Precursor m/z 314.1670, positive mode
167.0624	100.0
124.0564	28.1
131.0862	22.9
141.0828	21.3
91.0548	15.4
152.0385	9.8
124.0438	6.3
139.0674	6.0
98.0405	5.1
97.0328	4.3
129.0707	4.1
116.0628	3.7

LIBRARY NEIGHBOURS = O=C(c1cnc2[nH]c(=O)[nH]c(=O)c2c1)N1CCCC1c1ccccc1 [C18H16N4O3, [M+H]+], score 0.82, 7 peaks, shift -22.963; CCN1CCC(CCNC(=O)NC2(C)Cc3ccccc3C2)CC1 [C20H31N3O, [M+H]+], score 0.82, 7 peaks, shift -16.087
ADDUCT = [M+H]+
FORMULA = C18H20FN3O
SMILES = N(CC1CC1c1ccccc1)C(=O)NC(C)c1cncc(F)c1
INSTRUMENT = Bruker timsTOF Pro 2
COLLISION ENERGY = 40 eV
CCS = 167.1
